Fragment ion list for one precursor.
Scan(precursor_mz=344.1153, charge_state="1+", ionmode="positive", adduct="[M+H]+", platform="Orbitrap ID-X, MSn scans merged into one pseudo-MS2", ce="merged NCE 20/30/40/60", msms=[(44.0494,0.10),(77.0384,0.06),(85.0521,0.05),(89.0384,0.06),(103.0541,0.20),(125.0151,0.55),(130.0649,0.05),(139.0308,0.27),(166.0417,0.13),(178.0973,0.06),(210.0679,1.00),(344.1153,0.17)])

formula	C18H18ClN3O2
smiles	c1ccc(CCC(=O)NCCn2cc(-c3ccoc3)cn2)cc1Cl
